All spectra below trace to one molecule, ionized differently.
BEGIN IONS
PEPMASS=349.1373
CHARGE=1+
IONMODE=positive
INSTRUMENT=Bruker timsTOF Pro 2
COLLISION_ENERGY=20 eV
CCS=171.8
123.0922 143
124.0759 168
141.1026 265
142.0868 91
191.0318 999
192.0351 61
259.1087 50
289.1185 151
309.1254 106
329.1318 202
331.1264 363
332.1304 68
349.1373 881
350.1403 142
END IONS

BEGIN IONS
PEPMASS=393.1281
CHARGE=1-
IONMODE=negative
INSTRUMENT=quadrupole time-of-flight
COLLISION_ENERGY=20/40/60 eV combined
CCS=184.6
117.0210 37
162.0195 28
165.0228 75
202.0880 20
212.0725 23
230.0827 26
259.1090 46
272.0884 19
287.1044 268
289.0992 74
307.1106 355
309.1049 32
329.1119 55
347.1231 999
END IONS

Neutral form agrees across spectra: 348.1300 from 349.1373 as [M+H]+, 348.1299 from 393.1281 as [M+HCOO]-.
Formula: C15H19F3N2O4
Fragments: from the [M+HCOO]- precursor, 347.1231 C15H18F3N2O4-, 329.1119 C15H16F3N2O3-, 309.1049 C15H15F2N2O3-, 289.0992 C15H14FN2O3-, 259.1090 C14H15N2O3-
Smiles: CCc1occ(C(F)(F)F)c1C(=O)N1CC(O)C(CC(=O)NC)C1
